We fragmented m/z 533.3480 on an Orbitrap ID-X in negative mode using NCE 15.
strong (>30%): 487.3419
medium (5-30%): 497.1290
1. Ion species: [M+HCOO]-
2. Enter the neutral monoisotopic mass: 488.3502
3. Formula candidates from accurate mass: C30H48O5 (-0.8 ppm), C31H49FOS (+2.0 ppm), C23H48N6O3S (-2.2 ppm), C21H47F3N6OS (+2.8 ppm), C34H48S (+4.4 ppm); 26 CHNOPSFCl formulas within 5 ppm
4. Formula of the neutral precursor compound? C30H48O5
5. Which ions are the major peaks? 487.3419 C30H47O5-
